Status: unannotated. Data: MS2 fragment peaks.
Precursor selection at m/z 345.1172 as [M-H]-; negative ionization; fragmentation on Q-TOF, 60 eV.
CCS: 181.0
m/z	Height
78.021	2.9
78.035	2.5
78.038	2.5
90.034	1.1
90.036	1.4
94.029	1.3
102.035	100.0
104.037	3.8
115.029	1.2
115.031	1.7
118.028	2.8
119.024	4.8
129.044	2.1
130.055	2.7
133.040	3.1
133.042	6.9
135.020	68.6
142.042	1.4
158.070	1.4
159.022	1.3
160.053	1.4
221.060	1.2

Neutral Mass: 346.1241
Precursor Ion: C17H15F2N4O2-
Fragments: 135.020 C6H3N2O2-; 119.024 C6H3N2O-; 102.035 C7H4N-
Formula: C17H16F2N4O2
Groups: nitrile; urea; benzene ring; pyridine
Smiles: CN(Cc1cccc(C#N)c1)C(=O)Nc1cccnc1OCC(F)F
